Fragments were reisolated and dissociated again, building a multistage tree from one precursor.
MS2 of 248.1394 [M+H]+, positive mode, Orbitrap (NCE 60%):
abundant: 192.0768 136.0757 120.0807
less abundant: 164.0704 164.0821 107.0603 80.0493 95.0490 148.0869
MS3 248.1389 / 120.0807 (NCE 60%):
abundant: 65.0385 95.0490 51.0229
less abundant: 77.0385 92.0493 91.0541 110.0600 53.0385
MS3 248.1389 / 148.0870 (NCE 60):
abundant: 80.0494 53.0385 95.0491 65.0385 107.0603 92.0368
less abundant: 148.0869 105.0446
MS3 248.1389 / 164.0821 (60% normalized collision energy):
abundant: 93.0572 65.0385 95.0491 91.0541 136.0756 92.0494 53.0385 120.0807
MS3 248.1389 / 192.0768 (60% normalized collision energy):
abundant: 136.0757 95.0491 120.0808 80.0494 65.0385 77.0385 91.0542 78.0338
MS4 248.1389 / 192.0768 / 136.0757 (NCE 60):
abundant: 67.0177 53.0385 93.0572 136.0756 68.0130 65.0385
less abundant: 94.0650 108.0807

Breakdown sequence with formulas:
C13H18N3O2+, minus C5H8O2 gives C8H10N3+
C13H18N3O2+, minus C5H8O gives C8H10N3O+
C13H18N3O2+, minus C4H8 gives C9H10N3O2+, minus CN2O gives C8H10NO+
1. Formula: C13H17N3O2
2. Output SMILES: Cc1cc(C(=O)O)c2c(C)nn(C(C)(C)C)c2n1
3. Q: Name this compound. 1-tert-butyl-3,6-dimethyl-1H-pyrazolo[3,4-b]pyridine-4-carboxylic acid
